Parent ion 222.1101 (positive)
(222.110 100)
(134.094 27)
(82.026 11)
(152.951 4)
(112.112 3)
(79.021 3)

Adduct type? [M+Na]+. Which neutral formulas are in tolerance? C10H17NO3 (+0.2 ppm). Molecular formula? C10H17NO3. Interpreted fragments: 134.094 C7H13NNa+, 82.026 C2H5NNaO+. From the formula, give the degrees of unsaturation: 3. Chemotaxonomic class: Carboxylic acids and derivatives. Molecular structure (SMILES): CC(=O)NC1(C(=O)O)CCC(C)CC1. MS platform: Orbitrap ID-X. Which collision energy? merged NCE 20/30/60.
